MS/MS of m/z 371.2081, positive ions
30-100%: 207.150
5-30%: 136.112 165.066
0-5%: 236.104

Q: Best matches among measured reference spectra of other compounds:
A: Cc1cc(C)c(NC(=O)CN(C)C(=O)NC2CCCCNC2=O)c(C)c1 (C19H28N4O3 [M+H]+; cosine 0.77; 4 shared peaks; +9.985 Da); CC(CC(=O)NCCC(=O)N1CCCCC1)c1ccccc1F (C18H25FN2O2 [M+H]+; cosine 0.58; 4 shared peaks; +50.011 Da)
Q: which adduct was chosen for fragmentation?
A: [M+H]+
Q: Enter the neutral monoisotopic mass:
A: 370.2005
Q: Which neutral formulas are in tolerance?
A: C20H26N4O3 (+0.9 ppm), C16H30F3N2O2P (+3.0 ppm), C18H33F3S2 (+8.8 ppm); 56 CHNOPSFCl formulas within 10 ppm
Q: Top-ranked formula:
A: C20H26N4O3
Q: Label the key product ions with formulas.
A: 207.150 C12H19N2O+, 165.066 C8H9N2O2+, 136.112 C9H14N+
Q: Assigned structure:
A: Cc1cc(C)c(NC(=O)CN(C)C(=O)Nc2c(C)ccn(C)c2=O)c(C)c1
Q: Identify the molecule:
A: 2-{[(1,4-dimethyl-2-oxo-1,2-dihydropyridin-3-yl)carbamoyl](methyl)amino}-N-(2,4,6-trimethylphenyl)acetamide
Q: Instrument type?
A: Bruker timsTOF Pro 2
Q: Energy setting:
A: 20 eV
Q: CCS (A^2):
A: 189.7
